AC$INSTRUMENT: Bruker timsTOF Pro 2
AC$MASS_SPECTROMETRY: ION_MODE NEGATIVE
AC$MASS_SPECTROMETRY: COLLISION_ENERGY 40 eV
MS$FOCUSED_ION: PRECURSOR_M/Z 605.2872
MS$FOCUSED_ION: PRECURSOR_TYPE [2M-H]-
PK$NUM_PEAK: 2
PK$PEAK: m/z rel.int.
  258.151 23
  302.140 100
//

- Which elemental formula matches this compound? C17H21NO4
- Label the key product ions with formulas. 302.140 C17H20NO4-; 258.151 C16H20NO2-
- SMILES: COCc1cc(NC(=O)CC2=CCCCC2)cc(C(=O)O)c1
